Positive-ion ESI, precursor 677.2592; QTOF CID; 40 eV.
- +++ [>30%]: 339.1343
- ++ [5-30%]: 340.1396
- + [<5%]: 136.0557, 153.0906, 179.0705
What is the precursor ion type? [2M+H]+
Give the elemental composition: C19H18N2O4
Precursor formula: C38H37N4O8+
Which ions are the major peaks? 339.1343 C19H19N2O4+, 179.0705 C10H11O3+
Molecule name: 3,5-dimethoxy-4-methyl-N-[4-(1,3-oxazol-5-yl)phenyl]benzamide
Putative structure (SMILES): COc1cc(C(=O)Nc2ccc(-c3cnco3)cc2)cc(OC)c1C
